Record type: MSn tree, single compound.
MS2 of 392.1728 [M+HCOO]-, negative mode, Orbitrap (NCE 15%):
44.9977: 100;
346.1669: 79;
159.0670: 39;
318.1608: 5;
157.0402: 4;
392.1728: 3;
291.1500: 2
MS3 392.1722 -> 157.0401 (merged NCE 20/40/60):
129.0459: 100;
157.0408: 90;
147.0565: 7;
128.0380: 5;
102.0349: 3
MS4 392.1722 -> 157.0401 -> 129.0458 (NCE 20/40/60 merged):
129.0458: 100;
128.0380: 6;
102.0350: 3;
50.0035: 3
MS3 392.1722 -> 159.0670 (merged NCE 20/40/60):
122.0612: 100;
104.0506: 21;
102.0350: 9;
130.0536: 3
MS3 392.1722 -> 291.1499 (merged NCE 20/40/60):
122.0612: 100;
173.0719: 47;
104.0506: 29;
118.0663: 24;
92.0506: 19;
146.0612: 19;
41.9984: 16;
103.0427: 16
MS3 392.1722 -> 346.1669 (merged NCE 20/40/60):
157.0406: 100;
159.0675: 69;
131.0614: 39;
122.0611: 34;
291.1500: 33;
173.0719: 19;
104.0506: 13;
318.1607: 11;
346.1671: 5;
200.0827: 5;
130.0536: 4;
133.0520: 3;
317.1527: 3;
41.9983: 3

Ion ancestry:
C21H22N5O3- -(C13H15NO3)-> C8H7N4-
C21H22N5O3- -(CH2O2)-> C20H20N5O-
Q: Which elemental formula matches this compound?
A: C20H21N5O
Q: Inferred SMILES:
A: CC1(c2ccccc2)CC(NC(=O)Cc2ccc(-n3cnnn3)cc2)C1
